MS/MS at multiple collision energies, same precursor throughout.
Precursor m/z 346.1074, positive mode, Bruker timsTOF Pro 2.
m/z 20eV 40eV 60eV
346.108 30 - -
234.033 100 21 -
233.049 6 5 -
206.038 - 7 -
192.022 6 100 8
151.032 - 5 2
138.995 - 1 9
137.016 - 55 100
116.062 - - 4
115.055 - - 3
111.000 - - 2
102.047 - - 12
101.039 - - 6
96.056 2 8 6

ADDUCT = [M+H]+
FORMULA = C16H16ClN5O2
SMILES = CC(NC(=O)CCc1ncc(-c2ccc(Cl)cc2)o1)c1nc[nH]n1
NAME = 3-[5-(4-chlorophenyl)-1,3-oxazol-2-yl]-N-[1-(1H-1,2,4-triazol-3-yl)ethyl]propanamide
